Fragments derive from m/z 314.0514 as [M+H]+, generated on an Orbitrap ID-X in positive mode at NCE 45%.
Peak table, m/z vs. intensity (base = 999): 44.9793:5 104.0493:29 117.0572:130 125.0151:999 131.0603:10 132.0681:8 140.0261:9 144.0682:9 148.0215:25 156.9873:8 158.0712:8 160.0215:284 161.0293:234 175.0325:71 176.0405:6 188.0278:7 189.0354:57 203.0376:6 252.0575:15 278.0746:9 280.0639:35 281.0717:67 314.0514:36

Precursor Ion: C16H13ClN3S+
Formula: C16H12ClN3S
Groups: thioether, benzene ring, pyridine, aryl chloride
Smiles: Clc1ccc(CSc2ccc(-c3ccccn3)nn2)cc1
